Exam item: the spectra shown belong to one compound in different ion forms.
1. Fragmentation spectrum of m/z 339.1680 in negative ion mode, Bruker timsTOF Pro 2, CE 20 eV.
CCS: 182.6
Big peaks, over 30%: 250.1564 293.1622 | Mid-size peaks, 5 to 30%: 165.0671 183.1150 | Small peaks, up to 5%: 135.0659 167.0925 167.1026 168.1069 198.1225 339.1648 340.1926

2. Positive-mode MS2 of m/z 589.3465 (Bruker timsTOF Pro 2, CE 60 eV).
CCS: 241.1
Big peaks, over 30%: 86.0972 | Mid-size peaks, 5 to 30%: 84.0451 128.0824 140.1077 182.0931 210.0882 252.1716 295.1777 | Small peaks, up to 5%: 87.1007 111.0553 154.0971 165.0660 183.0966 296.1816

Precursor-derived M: 294.1698 from 339.1680 as [M+HCOO]-; 294.1696 from 589.3465 as [2M+H]+.
Formula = C14H22N4O3
Fragments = from the [M+HCOO]- precursor, 293.1622 C14H21N4O3-; 250.1564 C13H20N3O2-; 183.1150 C9H15N2O2-; 165.0671 C8H9N2O2-
Smiles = CC(C)CN1CC(C(=O)NCC(C)c2ncon2)CC1=O
